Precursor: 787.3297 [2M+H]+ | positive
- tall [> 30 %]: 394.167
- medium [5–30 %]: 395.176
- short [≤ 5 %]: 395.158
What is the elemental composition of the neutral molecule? C21H20FN5O2. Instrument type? Bruker timsTOF Pro 2. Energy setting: 40 eV.
